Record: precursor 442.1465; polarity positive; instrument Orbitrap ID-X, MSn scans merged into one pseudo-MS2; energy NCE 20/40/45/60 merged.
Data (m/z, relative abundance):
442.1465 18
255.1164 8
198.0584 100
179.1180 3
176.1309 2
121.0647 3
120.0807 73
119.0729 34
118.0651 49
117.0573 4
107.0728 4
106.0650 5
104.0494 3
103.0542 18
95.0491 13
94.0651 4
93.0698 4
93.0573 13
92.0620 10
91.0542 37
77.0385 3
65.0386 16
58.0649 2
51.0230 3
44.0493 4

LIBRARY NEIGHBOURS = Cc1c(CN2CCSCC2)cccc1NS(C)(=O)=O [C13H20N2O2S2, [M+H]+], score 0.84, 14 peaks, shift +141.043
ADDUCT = [M+H]+
CANDIDATE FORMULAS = C19H27N3O5S2 (0.0 ppm), C18H29ClFNO6S (+0.9 ppm), C16H28FN3O6S2 (-2.6 ppm), C27H20FNO4 (+3.6 ppm); 114 CHNOPSFCl formulas within 5 ppm
FORMULA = C19H27N3O5S2
PRECURSOR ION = C19H28N3O5S2+
FRAGMENTS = 198.0584 C9H12NO2S+; 120.0807 C8H10N+; 119.0729 C8H9N+; 118.0651 C8H8N+; 103.0542 C8H7+; 95.0491 C6H7O+; 91.0542 C7H7+; 65.0386 C5H5+
DIAGNOSTIC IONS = 91.0542 = benzyl/tropylium
RDBE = 8
CLASS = Benzene and substituted derivatives / Sulfanilides
NAME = Dofetilide
SMILES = CN(CCOc1ccc(NS(C)(=O)=O)cc1)CCc1ccc(NS(C)(=O)=O)cc1
